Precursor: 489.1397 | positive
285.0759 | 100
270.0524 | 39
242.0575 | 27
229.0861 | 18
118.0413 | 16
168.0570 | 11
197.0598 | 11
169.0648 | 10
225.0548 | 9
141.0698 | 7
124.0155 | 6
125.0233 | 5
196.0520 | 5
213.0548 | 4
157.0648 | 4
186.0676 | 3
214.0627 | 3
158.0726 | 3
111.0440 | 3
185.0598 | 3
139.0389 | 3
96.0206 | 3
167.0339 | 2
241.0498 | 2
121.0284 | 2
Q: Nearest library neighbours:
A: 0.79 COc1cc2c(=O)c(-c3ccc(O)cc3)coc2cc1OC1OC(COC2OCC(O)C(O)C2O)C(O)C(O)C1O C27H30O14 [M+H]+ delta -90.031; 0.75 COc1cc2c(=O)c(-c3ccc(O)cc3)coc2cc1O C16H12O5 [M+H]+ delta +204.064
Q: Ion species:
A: [M+H]+
Q: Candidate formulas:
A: C13H29FN2O14S (+0.1 ppm), C24H24O11 (+1.2 ppm), C16H27F6N2O4PS (-1.9 ppm), C33H22ClFO (-3.9 ppm); 224 CHNOPSFCl formulas within 5 ppm
Q: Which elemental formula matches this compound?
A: C24H24O11
Q: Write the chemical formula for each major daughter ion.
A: 285.0759 C16H13O5+, 270.0524 C15H10O5+, 242.0575 C14H10O4+, 225.0548 C14H9O3+, 125.0233 C6H5O3+, 124.0155 C6H4O3+
Q: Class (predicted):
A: Isoflavonoids / Isoflavonoid O-glycosides
Q: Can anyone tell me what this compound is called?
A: 6''-O-ACETYLGLYCITIN
Q: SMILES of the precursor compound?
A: COc1cc2c(=O)c(-c3ccc(O)cc3)coc2cc1OC1OC(COC(C)=O)C(O)C(O)C1O
Q: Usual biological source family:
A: Fabaceae
Q: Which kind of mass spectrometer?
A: Orbitrap ID-X, MSn scans merged into one pseudo-MS2
Q: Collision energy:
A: NCE 15/20/40/60 merged
